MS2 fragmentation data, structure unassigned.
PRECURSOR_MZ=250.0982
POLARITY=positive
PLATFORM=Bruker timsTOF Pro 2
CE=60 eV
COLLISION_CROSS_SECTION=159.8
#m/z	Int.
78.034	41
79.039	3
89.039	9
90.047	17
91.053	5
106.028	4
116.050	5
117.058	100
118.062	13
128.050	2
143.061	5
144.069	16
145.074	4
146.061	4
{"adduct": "[M+H]+", "neutral_mass": "249.0902", "precursor_ion": "C15H12N3O+", "formula": "C15H11N3O", "rdbe": "12", "groups": "amide, benzene ring, pyridine", "smiles": "O=C(Nc1cccc2ncccc12)c1cccnc1", "name": "N-(quinolin-5-yl)pyridine-3-carboxamide"}
